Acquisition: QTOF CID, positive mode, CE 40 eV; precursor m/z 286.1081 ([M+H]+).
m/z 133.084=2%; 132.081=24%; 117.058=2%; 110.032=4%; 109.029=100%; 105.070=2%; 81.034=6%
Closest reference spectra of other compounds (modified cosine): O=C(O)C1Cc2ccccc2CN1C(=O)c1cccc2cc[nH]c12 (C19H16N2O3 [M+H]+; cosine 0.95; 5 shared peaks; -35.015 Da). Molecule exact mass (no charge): 285.1001. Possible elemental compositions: C11H18F3NO2S (-0.7 ppm), C9H12F5N5 (-1.6 ppm), C16H15NO4 (+2.5 ppm), C8H19N3O6S (+4.8 ppm), C9H12FN7O3 (+7.9 ppm); 31 CHNOPSFCl formulas within 10 ppm. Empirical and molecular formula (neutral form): C16H15NO4. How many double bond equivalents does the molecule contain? 10. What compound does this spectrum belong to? 2-(5-methylfuran-3-carbonyl)-1,2,3,4-tetrahydroisoquinoline-1-carboxylic acid. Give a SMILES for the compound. Cc1cc(C(=O)N2CCc3ccccc3C2C(=O)O)co1.
